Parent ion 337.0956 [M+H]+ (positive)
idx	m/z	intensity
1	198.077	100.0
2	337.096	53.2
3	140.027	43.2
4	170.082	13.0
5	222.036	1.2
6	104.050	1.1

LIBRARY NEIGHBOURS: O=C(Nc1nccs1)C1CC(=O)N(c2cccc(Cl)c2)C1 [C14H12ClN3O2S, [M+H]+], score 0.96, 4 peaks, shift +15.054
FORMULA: C16H17ClN2O4
PRECURSOR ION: C16H18ClN2O4+
FRAGMENTS: 198.077 C9H12NO4+, 170.082 C8H12NO3+, 140.027 C7H7ClN+
SMILES: O=C(O)C1CCN(C(=O)C2CC(=O)N(c3ccc(Cl)cc3)C2)C1
INSTRUMENT: Bruker timsTOF Pro 2
COLLISION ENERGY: 20 eV
CCS: 177.8
